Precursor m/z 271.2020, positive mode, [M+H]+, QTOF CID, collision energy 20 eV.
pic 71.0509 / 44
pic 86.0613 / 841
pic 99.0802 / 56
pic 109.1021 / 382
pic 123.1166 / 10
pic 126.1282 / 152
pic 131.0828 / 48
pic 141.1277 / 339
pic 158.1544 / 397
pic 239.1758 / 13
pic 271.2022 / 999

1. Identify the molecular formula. C14H26N2O3
2. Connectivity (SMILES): CCC1(CC)C(NC(=O)C2COCCN2)CC1OC
